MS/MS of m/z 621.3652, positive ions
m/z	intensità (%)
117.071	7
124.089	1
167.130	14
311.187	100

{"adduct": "[2M+H]+", "formula": "C18H22N4O", "fragments": "311.187 C18H23N4O+; 167.130 C8H15N4+; 117.071 C9H9+", "groups": "amide, benzene ring", "smiles": "CC(C)c1nnc2n1CCN(C(=O)C1CCc3ccccc31)C2", "instrument": "Bruker timsTOF Pro 2", "collision_energy": "stepped 20/40/60 eV", "ccs": "249.7"}
